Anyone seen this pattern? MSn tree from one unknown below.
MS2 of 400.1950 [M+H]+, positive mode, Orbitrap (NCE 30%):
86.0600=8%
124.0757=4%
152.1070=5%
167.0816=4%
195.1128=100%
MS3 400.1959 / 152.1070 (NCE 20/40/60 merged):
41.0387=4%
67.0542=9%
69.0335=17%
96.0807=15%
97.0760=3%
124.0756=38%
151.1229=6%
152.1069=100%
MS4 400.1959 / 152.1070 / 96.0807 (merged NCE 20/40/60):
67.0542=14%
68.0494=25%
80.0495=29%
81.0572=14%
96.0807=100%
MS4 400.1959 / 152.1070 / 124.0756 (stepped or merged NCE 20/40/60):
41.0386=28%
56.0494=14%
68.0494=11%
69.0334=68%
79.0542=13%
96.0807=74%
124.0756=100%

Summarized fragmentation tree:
C18H25F3N5O2+, minus C9H11F3N4O gives C9H14NO+, minus C3H4O gives C6H10N+
C18H25F3N5O2+, minus C9H11F3N4O gives C9H14NO+, minus C2H4 gives C7H10NO+
1. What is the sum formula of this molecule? C18H24F3N5O2
2. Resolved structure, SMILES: O=C(Nc1cn(CC(F)(F)F)nc1C1CC1)N1CCC(N2CCCC2=O)CC1
